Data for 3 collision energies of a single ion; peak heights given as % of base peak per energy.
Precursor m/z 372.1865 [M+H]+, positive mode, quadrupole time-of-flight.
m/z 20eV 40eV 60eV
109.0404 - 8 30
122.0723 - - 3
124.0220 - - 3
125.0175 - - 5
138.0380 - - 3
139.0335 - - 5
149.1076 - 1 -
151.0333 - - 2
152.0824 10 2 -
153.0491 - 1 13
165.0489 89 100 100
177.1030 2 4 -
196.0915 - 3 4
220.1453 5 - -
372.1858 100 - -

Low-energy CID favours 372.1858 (C19H26N5OS+), whereas high-energy CID favours 165.0489 (C8H9N2S+).
Product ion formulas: 165.0489 C8H9N2S+, 153.0491 C7H9N2S+, 109.0404 C5H5N2O+
What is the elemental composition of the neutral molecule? C19H25N5OS
Propose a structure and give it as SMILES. c1(C)nc2sc(C)cn2c1CN(C)C(=O)c1cc(C)n(C(C)C2CC2)n1
